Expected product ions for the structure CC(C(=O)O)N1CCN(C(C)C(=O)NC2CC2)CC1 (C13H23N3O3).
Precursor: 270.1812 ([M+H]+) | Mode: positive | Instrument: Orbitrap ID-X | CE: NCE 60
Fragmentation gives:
1) 112.0993 | 999 <C6H12N2+>
2) 97.0758 | 371 <C5H9N2+>
3) 84.0805 | 211 <C5H10N+>
4) 70.0648 | 153 <C4H8N+>
5) 111.0915 | 72 <C6H11N2+>
6) 185.1286 | 72 <C9H17N2O2+>
7) 139.1228 | 71 <C8H15N2+>
8) 72.0805 | 58 <C4H10N+>
9) 100.0754 | 54 <C5H10NO+>
10) 56.0492 | 40 <C3H6N+>
11) 113.1071 | 33 <C6H13N2+>
12) 128.0704 | 31 <C6H10NO2+>
13) 96.0805 | 27 <C6H10N+>
14) 83.0601 | 21 <C4H7N2+>
15) 68.0491 | 20 <C4H6N+>
